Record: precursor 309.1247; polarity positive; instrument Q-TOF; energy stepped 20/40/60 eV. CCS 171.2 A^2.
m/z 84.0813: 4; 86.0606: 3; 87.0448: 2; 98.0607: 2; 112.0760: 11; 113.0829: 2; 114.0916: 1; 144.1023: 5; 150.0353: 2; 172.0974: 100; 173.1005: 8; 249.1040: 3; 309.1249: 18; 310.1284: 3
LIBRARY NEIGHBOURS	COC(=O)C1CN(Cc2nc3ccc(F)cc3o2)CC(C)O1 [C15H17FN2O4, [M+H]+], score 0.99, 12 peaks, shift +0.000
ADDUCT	[M+H]+
FORMULA	C15H17FN2O4
GROUPS	ester, methoxy, tertiary amine, benzene ring, morpholine, aryl fluoride
SMILES	O=C(OC)C1CN(Cc2nc3cc(F)ccc3o2)CC(C)O1
